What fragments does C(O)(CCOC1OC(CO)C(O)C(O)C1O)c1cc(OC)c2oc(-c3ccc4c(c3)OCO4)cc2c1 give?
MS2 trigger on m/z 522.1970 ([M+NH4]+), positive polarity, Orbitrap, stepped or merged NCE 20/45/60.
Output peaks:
**High, above 30% of base peak** 281.1180, 309.1125
**Mid, 5-30%** 149.0236, 223.1123, 251.1071, 279.1024, 281.0816, 307.0971
**Low, below 5%** 57.0699, 135.0443, 191.0860, 197.0965, 208.0888, 220.0888, 221.0968, 236.0838, 249.0915, 268.0735, 291.1024
